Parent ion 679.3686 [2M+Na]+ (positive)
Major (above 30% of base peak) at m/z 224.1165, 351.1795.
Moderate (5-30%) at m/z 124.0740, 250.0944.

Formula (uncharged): C18H24N4O2. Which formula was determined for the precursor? C36H48N8NaO4+. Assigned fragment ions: 351.1795 C18H24N4NaO2+, 250.0944 C13H13N3NaO+, 224.1165 C12H15N3Na+, 124.0740 C5H11NNaO+. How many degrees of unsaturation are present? 9. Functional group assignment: urea; benzene ring; pyrazole. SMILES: Cc1cc(C)cc(-n2nc(NC(=O)NCC3CCCO3)cc2C)c1. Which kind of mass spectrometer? Bruker timsTOF Pro 2. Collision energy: 60 eV. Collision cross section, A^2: 267.5.
